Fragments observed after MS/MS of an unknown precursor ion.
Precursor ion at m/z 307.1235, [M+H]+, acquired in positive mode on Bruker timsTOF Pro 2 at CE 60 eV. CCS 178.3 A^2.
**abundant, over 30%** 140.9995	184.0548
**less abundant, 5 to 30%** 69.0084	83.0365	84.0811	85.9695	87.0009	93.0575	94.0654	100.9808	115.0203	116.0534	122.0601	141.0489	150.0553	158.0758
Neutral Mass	306.1150
Fragments	184.0548 C7H10N3OS+, 158.0758 C6H12N3S+, 150.0553 C8H8NO2+, 141.0489 C6H9N2S+, 122.0601 C7H8NO+, 94.0654 C6H8N+, 93.0575 C6H7N+, 87.0009 C2H3N2S+
Formula	C14H18N4O2S
Name	N-(5-butyl-1,3,4-thiadiazol-2-yl)-2-(cyclopropylmethyl)-1,3-oxazole-4-carboxamide
Smiles	CCCCc1nnc(NC(=O)c2coc(CC3CC3)n2)s1
